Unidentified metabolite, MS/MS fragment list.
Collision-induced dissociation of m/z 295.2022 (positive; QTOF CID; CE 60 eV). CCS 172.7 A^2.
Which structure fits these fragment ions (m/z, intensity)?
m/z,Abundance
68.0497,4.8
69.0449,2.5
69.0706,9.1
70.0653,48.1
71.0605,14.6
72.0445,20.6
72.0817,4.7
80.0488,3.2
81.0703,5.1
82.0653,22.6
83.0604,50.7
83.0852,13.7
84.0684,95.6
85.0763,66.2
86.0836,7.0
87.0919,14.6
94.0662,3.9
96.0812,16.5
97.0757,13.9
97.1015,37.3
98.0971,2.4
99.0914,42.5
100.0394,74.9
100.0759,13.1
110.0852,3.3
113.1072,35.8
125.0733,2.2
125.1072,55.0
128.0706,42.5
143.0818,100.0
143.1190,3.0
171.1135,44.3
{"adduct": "[M+H]+", "formula": "C16H26N2O3", "rdbe": "5", "groups": "lactone; amide; tertiary amine; piperazine", "smiles": "O=C1OCCC1N1CCN(C(=O)CC2CCCCC2)CC1", "name": "3-[4-(2-cyclohexylacetyl)piperazin-1-yl]oxolan-2-one"}
